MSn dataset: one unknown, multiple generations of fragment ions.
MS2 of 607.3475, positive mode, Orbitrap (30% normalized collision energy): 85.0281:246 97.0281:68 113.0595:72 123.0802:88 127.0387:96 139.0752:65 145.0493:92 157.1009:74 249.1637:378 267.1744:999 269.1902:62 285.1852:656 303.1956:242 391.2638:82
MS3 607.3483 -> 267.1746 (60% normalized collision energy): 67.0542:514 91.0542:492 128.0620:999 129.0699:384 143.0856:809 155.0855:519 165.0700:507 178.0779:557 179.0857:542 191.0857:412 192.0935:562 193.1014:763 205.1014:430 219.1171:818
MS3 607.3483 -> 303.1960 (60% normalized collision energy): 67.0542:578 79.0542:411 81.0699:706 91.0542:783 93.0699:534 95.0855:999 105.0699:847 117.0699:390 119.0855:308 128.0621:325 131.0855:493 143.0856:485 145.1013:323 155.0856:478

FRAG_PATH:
C33H51O10+ -(C14H28O9)-> C19H23O+
C33H51O10+ -(C14H24O7)-> C19H27O3+
- Determine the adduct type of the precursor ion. [M+H]+
- Provide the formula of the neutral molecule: C33H50O10
- Which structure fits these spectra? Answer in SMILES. C=C(CCC1=C(C)C2C(CC3C4CC=C5CC(O)CC(O)C5(C)C4C(O)CC32C)O1)COC1OC(CO)C(O)C(O)C1O
- Which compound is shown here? (1beta,3beta,9xi,11alpha,14xi)-1,3,11-Trihydroxyfurosta-5,20(22),25-trien-27-yl beta-D-glucopyranoside
